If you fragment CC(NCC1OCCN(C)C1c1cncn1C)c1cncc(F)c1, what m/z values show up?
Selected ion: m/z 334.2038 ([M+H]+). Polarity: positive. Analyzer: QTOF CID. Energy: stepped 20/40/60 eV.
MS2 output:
BEGIN PEAKS
70.0651 (27) <C4H8N+>
83.0604 (767) <C4H7N2+>
85.0520 (40)
96.0245 (30) <C5H3FN+>
100.0761 (595) <C5H10NO+>
112.0760 (171) <C6H10NO+>
124.0562 (796) <C7H7FN+>
125.0681 (548)
136.0561 (52) <C8H7FN+>
153.0827 (523) <C8H10FN2+>
182.1293 (916) <C9H16N3O+>
334.2045 (999) <C17H25FN5O+>
END PEAKS
Ion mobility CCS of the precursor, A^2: 173.1
